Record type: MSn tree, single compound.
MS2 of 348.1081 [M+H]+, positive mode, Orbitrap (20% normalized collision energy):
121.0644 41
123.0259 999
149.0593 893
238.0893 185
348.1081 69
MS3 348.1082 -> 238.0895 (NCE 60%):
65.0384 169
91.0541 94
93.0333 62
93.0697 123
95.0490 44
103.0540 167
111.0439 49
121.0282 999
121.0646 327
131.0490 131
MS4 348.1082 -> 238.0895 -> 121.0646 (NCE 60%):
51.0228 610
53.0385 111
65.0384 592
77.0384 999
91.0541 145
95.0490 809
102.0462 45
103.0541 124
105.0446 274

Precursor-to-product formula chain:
C18H22NO2S2+ -(C6H6S)-> C12H16NO2S+ -(C4H7NOS)-> C8H9O+
{"formula": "C18H21NO2S2", "smiles": "CCOc1ccccc1C(=O)N1CCSC(c2cccs2)CC1"}
